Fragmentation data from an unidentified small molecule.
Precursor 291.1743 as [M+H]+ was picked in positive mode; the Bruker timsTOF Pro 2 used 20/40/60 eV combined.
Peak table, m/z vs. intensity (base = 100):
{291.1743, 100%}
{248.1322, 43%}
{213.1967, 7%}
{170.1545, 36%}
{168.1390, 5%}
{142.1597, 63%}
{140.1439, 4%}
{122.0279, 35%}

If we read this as [M+H]+, the neutral should be 291.1743 - 1.0073 = 290.1670 Da.
A 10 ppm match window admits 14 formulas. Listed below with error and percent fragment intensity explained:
C11H20F2N6O +1.2 ppm, 96%
C13H26N2O3S +2.1 ppm, 100%
C14H19FN6 +5.2 ppm, 75%
C13H23FN2O4 +9.8 ppm, 56%
No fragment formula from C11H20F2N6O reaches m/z 213.1967, yet C13H26N2O3S explains it as C12H25N2O+.
Formula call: C13H26N2O3S | +2.1 ppm | RDBE 2
How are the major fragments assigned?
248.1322 C11H22NO3S+, loss of C2H5N
213.1967 C12H25N2O+, loss of CH2O2S
170.1545 C10H20NO+, loss of C3H7NO2S
168.1390 C10H18NO+, loss of C3H9NO2S
142.1597 C9H20N+, loss of C4H7NO3S
140.1439 C9H18N+, loss of C4H9NO3S
122.0279 C3H8NO2S+, loss of C10H19NO
Identified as N-[1-oxo-1-(4-propylazepan-1-yl)propan-2-yl]methanesulfonamide (C13H26N2O3S); SMILES: CCCC1CCCN(C(=O)C(C)NS(C)(=O)=O)CC1
